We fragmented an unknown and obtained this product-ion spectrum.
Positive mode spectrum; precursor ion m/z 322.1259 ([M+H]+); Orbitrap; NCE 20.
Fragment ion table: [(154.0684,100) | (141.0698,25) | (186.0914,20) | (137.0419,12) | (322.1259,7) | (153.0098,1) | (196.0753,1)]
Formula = C20H19NOS
Smiles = O=C(Cc1cccc2ccccc12)NCC1(c2ccsc2)CC1
Name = 2-(naphthalen-1-yl)-N-{[1-(thiophen-3-yl)cyclopropyl]methyl}acetamide
